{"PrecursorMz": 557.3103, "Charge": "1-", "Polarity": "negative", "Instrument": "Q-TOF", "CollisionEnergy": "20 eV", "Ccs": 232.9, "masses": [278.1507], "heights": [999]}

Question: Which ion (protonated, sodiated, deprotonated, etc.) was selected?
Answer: [2M-H]-
Question: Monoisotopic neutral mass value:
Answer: 279.1583
Question: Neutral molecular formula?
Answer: C14H21N3O3
Question: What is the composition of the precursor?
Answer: C28H41N6O6-
Question: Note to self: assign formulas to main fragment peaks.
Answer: 278.1507 C14H20N3O3-
